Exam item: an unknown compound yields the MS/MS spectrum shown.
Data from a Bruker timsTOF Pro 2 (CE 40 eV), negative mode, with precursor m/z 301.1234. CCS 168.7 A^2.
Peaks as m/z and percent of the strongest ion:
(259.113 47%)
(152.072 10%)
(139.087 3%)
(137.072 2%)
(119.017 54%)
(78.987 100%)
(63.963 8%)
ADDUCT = [M-H]-
FORMULA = C13H22N2O4S
SMILES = CC(=O)N1CCCCC1C(=O)NCC1(S(C)(=O)=O)CC1
